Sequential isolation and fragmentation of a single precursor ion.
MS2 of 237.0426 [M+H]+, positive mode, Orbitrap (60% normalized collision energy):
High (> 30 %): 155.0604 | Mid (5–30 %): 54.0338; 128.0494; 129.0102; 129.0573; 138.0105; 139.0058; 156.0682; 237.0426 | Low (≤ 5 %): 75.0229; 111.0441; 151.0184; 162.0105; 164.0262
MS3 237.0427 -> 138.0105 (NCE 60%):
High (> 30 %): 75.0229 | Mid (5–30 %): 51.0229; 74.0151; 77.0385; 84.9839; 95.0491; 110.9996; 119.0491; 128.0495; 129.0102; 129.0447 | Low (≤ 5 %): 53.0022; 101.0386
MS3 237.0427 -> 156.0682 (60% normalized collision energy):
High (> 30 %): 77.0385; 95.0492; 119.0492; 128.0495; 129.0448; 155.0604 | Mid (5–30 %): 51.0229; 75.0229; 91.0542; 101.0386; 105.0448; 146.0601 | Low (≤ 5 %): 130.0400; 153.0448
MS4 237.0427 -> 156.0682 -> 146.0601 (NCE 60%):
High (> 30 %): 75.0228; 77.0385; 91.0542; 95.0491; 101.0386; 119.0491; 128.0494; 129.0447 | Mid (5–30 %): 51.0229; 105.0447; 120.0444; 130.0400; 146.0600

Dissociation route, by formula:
C11H10ClN2O2+ -(CH2ClO2)-> C10H8N2+
{"formula": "C11H9ClN2O2", "smiles": "c1(C(=O)O)nn(-c2ccccc2Cl)cc1C", "name": "1-(2-chlorophenyl)-4-methyl-1H-pyrazole-3-carboxylic acid"}
